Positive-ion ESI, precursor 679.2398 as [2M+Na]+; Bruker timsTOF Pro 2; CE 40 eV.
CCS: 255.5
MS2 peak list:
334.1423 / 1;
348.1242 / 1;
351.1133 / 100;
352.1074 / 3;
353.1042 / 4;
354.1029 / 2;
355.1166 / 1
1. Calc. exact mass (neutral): 328.1245
2. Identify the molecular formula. C18H20N2O2S
